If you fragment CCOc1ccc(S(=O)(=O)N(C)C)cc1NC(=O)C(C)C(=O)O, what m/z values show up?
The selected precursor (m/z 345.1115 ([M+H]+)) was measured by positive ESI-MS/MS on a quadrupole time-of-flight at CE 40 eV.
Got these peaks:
above 30% of base peak: 136.076 [C8H10NO+] 162.056 [C9H8NO2+] 168.030 190.087 [C11H12NO2+] 208.061 [C10H10NO4+]
5-30%: 134.061 [C8H8NO+] 236.092 [C12H14NO4+] 243.044 [C9H11N2O4S+]
CCS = 179.2
